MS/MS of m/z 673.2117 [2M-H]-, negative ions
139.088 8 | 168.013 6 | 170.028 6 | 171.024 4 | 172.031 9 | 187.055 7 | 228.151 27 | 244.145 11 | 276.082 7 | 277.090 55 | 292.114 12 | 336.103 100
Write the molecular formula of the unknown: C15H19N3O4S
What's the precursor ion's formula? C30H37N6O8S2-
What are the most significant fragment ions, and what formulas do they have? 187.055 C7H11N2O2S-, 170.028 C7H8NO2S-, 168.013 C7H6NO2S-
What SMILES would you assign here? CC(C)c1nc(S(=O)(=O)NCc2cccc(C(=O)O)c2)cn1C
Instrument: Bruker timsTOF Pro 2
Energy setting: 60 eV
CCS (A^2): 250.3
